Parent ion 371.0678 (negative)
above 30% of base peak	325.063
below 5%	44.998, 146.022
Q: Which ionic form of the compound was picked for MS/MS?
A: [M+HCOO]-
Q: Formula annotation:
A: C15H13F3N2OS
Q: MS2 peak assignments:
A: 325.063 C15H12F3N2OS-
Q: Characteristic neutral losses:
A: CH2O2 (formic acid from the adduct) to 325.063
Q: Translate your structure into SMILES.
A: O=C(NCC1(c2ccsc2)CC1)c1ccc(C(F)(F)F)nc1
Q: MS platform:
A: Orbitrap ID-X
Q: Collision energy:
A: NCE 20
